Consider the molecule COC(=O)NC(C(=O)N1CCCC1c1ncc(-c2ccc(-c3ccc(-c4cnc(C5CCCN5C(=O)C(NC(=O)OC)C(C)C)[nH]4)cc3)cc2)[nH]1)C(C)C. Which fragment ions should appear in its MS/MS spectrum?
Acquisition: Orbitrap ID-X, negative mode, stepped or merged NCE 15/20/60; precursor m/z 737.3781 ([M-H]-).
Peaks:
141.066 100
705.351 17
98.012 12
389.177 8
673.322 5
